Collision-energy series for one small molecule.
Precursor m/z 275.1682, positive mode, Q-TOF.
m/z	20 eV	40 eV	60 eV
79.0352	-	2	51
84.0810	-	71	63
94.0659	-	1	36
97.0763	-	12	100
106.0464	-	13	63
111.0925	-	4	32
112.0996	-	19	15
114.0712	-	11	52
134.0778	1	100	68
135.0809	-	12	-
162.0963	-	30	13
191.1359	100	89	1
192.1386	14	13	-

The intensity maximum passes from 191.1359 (C9H17F2N2+) at low energy to 97.0763 (C5H9N2+) at high energy.
Name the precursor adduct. [M+H]+. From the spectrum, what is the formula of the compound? C12H20F2N4O. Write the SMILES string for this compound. Cc1noc(C(C)N2CCN(CC(C)(F)F)CC2)n1.
